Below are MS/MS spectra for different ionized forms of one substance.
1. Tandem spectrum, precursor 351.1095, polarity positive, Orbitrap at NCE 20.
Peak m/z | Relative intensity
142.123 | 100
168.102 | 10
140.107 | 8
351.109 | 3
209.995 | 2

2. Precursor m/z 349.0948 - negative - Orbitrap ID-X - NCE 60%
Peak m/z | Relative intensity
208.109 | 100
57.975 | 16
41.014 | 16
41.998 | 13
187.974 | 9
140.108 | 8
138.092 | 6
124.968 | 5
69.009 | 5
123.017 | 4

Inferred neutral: 350.1022 from 351.1095 as [M+H]+; 350.1021 from 349.0948 as [M-H]-
Candidate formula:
C13H17F3N4O2S
Fragment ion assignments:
from the [M+H]+ precursor, 168.102 C9H14NO2+; 142.123 C8H16NO+; 140.107 C8H14NO+
Resolved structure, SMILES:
O=C(Nc1nnc(CC(F)(F)F)s1)N1CCCC1C1CCCO1
